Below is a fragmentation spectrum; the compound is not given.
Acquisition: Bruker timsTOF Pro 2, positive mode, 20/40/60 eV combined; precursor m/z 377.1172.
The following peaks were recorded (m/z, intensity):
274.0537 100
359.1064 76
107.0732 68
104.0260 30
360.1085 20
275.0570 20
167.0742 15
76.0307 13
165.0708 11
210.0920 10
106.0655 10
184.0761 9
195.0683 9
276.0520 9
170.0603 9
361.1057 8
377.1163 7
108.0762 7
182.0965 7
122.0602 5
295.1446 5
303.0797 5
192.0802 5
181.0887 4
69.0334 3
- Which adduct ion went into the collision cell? [M+H]+
- Formula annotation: C18H20N2O5S
- Structure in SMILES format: Cc1cccc(NS(=O)(=O)c2cccc(C(=O)NCC(C)C(=O)O)c2)c1
